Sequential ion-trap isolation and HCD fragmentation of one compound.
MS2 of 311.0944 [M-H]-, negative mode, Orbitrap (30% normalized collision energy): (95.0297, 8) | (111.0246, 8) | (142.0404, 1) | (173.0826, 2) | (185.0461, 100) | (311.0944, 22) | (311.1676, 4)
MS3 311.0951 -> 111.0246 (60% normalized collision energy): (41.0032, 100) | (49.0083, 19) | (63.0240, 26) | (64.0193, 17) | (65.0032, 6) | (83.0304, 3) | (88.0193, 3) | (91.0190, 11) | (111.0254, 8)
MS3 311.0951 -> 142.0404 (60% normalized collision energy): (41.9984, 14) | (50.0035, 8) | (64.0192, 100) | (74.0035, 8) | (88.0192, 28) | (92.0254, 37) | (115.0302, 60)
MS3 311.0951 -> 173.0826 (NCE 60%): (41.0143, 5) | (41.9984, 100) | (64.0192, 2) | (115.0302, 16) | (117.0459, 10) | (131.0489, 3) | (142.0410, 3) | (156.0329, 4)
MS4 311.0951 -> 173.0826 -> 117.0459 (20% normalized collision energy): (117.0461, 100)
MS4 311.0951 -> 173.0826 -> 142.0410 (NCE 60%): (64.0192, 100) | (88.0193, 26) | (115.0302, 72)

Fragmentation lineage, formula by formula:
C16H12FN4O2- -(C10H8N4O)-> C6H4FO-
C16H12FN4O2- -(C8H8FNO2)-> C8H4N3-
Formula	C16H13FN4O2
Smiles	COc1ccc(F)cc1C(=O)Nc1cccc(-c2ncn[nH]2)c1
